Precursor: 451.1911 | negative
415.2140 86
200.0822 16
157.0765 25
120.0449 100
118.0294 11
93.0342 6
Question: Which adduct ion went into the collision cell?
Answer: [M+Cl]-
Question: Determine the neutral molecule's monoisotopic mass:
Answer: 416.2212
Question: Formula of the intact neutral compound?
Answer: C25H28N4O2
Question: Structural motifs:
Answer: amide; tertiary amine; benzene ring; piperidine; imidazole
Question: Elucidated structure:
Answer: c1ccccc1-c1nc(C(=O)NC2CC3(CCN(C)CC3)Oc3ccccc32)c(C)[nH]1
Question: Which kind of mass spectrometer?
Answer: Orbitrap ID-X
Question: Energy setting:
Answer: stepped or merged NCE 15/20/60
